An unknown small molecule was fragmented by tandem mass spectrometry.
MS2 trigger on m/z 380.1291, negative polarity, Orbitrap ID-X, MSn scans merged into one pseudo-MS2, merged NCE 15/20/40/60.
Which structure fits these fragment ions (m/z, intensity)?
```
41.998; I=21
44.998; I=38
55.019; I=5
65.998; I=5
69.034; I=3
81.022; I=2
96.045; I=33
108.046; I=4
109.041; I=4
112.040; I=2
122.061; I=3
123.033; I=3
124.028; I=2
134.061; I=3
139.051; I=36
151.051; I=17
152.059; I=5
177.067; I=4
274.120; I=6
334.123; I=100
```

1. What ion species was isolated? [M+HCOO]-
2. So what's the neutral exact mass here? 335.1304
3. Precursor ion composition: C17H22N3O5S-
4. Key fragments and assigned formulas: 334.123 C16H20N3O3S-; 274.120 C14H16N3O3-; 177.067 C9H9N2O2-; 152.059 C7H8N2O2-; 151.051 C7H7N2O2-; 139.051 C6H7N2O2-; 96.045 C5H6NO-; 41.998 CNO-
5. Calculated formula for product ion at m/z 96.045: C5H6NO-
6. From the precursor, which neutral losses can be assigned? CH2O2 (formic acid from the adduct) to 334.123
7. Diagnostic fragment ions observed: 41.998 = cyanate
8. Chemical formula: C16H21N3O3S
9. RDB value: 8
10. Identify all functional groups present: amide, tertiary amine, thioether, furan
11. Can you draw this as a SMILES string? Cc1noc(C)c1C(=O)NCC(c1ccoc1)N1CCSCC1
